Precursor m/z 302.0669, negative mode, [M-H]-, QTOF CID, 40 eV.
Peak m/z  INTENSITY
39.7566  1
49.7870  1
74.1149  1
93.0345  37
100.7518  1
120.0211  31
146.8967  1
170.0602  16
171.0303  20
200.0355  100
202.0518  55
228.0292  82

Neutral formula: C15H13NO6. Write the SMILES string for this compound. c1c(CNC(=O)c2ccc3c(c2)OCO3)oc(C)c1C(=O)O.
